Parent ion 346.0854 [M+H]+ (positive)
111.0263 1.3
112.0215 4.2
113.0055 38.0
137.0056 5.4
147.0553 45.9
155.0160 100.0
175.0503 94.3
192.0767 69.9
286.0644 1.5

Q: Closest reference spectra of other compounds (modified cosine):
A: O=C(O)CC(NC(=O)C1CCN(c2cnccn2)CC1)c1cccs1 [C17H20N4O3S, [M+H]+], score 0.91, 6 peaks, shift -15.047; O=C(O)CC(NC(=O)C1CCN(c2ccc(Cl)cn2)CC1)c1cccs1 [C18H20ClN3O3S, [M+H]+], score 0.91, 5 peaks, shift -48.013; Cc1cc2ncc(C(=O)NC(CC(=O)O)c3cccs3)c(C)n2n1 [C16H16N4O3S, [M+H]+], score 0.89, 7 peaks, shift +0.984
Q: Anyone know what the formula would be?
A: C16H15N3O4S
Q: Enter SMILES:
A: O=C(O)CC(NC(=O)Cn1c(=O)[nH]c2ccccc21)c1cccs1
Q: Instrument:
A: Orbitrap ID-X
Q: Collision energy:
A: 20% (normalized)
